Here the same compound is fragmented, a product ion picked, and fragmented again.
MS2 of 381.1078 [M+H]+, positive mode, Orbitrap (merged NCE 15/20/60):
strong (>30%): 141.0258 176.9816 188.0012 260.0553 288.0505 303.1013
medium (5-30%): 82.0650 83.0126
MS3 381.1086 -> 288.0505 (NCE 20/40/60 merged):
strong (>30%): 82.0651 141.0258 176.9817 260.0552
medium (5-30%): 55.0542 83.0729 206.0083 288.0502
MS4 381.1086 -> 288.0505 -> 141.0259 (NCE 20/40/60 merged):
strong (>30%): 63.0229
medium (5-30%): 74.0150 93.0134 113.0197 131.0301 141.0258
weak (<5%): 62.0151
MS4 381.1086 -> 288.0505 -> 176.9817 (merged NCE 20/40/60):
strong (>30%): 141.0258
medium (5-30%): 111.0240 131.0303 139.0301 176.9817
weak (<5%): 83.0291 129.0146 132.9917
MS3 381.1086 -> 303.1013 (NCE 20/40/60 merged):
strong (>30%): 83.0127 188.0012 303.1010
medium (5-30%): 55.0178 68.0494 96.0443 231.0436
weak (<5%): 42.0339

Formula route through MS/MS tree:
C18H19F2N2O3S+ -(C6H7N)-> C12H12F2NO3S+ -(C6H9NO)-> C6H3F2O2S+
1. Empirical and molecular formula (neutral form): C18H18F2N2O3S
2. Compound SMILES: N(C(=O)C1CCN(S(=O)(=O)c2cccc(F)c2F)CC1)c1ccccc1
